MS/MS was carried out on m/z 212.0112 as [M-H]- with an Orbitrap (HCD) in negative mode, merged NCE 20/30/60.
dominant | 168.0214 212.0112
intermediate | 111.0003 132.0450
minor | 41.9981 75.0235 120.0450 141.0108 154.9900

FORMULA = C9H8ClNO3
SMILES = O=C(O)CNC(=O)c1cccc(Cl)c1
